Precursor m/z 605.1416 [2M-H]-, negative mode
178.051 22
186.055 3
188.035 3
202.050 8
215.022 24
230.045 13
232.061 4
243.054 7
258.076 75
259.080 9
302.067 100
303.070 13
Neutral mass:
303.0743
Neutral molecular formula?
C15H13NO6
Groups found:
carboxylic acid; amide; benzene ring; furan
Any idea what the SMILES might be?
C1COc2cc(C(=O)NCc3ccc(C(=O)O)o3)ccc2O1
Which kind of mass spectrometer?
Bruker timsTOF Pro 2
Energy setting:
stepped 20/40/60 eV
Collision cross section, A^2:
248.0
